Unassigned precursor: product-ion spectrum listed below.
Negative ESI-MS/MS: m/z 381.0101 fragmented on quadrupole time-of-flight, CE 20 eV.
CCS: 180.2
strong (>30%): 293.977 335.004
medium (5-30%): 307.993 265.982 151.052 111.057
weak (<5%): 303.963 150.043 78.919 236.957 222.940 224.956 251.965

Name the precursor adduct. [M+HCOO]-. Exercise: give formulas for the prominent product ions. 335.004 C14H12BrN2O3-; 307.993 C13H11BrNO3-; 303.963 C13H7BrNO3-; 293.977 C12H9BrNO3-; 265.982 C11H9BrNO2-; 151.052 C7H7N2O2-; 111.057 C5H7N2O-. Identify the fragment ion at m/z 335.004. C14H12BrN2O3-. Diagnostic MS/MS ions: 78.919 = bromide. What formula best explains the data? C14H13BrN2O3. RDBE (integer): 9. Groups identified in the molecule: amide; alcohol; nitrile; benzene ring; aryl bromide. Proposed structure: N#CCC1(O)CN(C(=O)C2Cc3cc(Br)ccc3O2)C1.
